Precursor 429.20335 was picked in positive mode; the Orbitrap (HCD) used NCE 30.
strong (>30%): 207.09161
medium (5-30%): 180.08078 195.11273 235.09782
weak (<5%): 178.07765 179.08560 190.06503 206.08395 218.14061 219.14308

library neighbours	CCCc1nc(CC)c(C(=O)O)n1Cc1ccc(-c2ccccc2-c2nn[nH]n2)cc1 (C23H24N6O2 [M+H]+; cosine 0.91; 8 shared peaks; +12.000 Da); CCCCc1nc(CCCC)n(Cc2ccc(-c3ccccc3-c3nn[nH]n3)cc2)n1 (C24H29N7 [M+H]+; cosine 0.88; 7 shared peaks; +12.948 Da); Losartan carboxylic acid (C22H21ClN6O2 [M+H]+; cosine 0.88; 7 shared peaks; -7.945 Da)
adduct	[M+H-H2O]+
formula	C24H26N6O3
precursor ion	C24H25N6O2+
fragments	235.09782 C14H11N4+, 207.09161 C14H11N2+, 195.11273 C10H15N2O2+
rdbe	15
class	Benzene and substituted derivatives / Biphenyls and derivatives
smiles	CCCc1nc(C(C)(C)O)c(C(=O)O)n1Cc1ccc(-c2ccccc2-c2nn[nH]n2)cc1
name	Olmesartan
